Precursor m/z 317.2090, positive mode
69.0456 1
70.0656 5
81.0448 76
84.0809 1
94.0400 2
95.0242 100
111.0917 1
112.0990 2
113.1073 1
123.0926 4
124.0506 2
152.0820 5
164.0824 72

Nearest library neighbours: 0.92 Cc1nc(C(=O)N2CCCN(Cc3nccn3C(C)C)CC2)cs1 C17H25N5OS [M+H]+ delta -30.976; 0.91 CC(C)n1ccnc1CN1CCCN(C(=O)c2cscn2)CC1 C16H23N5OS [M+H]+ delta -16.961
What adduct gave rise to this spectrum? [M+H]+
Neutral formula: C16H24N6O
Assign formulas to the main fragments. 164.0824 C8H10N3O+; 152.0820 C7H10N3O+; 95.0242 C4H3N2O+; 81.0448 C4H5N2+; 70.0656 C4H8N+
Predicted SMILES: CC(C)n1ccnc1CN1CCCN(C(=O)c2cc[nH]n2)CC1
Instrument: Bruker timsTOF Pro 2
Which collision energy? 60 eV
CCS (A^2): 173.7
